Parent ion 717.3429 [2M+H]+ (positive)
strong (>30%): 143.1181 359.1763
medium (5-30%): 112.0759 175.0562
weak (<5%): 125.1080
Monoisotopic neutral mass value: 358.1693. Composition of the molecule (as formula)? C20H23FN2O3. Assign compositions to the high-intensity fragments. 359.1763 C20H24FN2O3+, 143.1181 C7H15N2O+, 112.0759 C6H10NO+. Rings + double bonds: 10. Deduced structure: CNC(=O)C1CCN(C(=O)CCc2ccc(-c3ccccc3F)o2)CC1. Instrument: Bruker timsTOF Pro 2. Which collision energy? 20/40/60 eV combined.
